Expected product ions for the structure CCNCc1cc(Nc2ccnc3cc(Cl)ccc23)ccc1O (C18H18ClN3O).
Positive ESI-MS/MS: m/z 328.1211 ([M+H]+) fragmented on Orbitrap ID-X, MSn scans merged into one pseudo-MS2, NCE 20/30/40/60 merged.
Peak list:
 mass/charge    Abund [%]   annotation
======================================
     163.018           10
     163.054            4
     167.073            7
     177.034            8
     188.026            6
     190.065            6
     191.073            6
     205.076            4     C14H9N2+
     218.084            4    C15H10N2+
     219.092           14    C15H11N2+
     220.100            4    C15H12N2+
     228.058            5
     253.053            6  C15H10ClN2+
     255.069           16  C15H12ClN2+
     283.064          100 C16H12ClN2O+
